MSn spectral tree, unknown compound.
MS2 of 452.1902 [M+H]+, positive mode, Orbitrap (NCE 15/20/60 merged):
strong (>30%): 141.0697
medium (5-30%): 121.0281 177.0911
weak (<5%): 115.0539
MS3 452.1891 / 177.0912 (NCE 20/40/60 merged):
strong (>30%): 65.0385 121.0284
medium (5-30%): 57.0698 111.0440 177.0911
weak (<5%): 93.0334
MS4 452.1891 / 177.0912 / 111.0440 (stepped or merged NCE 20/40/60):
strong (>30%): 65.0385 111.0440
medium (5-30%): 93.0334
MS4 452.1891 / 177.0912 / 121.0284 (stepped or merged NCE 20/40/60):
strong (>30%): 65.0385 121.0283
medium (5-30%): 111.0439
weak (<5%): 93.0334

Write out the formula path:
C26H30NO4S+, minus C15H17NO2S gives C11H13O2+, minus C4H8 gives C7H5O2+
FORMULA: C26H29NO4S
SMILES: CC(C)COc1ccc(C(=O)N(Cc2cccc3ccccc23)C2CCS(=O)(=O)C2)cc1
